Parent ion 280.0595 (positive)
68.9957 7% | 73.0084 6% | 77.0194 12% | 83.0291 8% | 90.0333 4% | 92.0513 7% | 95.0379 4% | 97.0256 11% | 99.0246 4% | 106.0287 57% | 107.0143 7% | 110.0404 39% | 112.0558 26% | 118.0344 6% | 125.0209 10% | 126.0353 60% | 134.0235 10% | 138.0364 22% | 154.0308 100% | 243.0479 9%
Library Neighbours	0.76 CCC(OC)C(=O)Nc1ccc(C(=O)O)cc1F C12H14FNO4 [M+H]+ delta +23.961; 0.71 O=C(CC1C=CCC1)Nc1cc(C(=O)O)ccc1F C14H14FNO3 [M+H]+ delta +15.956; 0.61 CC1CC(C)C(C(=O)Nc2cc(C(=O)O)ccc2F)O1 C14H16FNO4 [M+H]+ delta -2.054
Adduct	[M+H]+
Candidate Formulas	C11H9F4NO3 (+1.3 ppm), C14H11F2NOS (-2.6 ppm), C14H8F3NO2 (+5.4 ppm); 40 CHNOPSFCl formulas within 10 ppm
Formula	C11H9F4NO3
Fragments	134.0235 C7H4NO2+; 126.0353 C6H5FNO+; 125.0209 C4H4F3O+; 112.0558 C6H7FN+; 110.0404 C6H5FN+; 106.0287 C6H4NO+; 97.0256 C3H4F3+; 77.0194 C3H3F2+
Smiles	C(=O)(Nc1ccc(C(=O)O)cc1F)C(C)C(F)(F)F
Instrument	Bruker timsTOF Pro 2
Collision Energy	40 eV
Ccs	153.8
